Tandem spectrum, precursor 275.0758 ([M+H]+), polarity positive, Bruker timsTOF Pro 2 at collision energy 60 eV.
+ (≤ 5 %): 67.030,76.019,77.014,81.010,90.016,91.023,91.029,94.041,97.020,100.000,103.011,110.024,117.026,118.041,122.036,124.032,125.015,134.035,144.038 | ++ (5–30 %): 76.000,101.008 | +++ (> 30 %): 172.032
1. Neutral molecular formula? C10H9F3N4O2
2. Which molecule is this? 5-methyl-N-[1-methyl-3-(trifluoromethyl)-1H-pyrazol-4-yl]-1,2-oxazole-3-carboxamide
3. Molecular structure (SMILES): Cc1cc(C(=O)Nc2cn(C)nc2C(F)(F)F)no1
